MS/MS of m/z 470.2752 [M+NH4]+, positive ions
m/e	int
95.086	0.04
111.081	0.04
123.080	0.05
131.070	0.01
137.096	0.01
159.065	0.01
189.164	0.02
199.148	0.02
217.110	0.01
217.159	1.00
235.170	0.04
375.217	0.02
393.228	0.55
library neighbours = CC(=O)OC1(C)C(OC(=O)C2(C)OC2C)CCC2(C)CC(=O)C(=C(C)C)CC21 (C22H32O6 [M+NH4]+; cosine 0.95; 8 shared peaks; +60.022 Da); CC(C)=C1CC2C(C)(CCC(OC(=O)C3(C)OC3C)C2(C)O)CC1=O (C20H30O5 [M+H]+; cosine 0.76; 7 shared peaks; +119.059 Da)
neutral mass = 452.2410
candidate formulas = C24H36O8 (+0.8 ppm), C25H38ClFN2S (-3.2 ppm), C20H35ClF6N2 (+4.6 ppm); 61 CHNOPSFCl formulas within 5 ppm
formula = C24H36O8
precursor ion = C24H40NO8+
fragments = 393.228 C22H33O6+, 235.170 C15H23O2+, 217.159 C15H21O+, 123.080 C8H11O+, 95.086 C7H11+
rdbe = 7
np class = Terpenoids / Sesquiterpenoids
smiles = CC(=O)OC(C)C(C)(O)C(=O)OC1CCC2(C)CC(=O)C(=C(C)C)CC2C1(C)OC(C)=O
main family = Asteraceae
instrument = Orbitrap ID-X
collision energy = NCE 15%
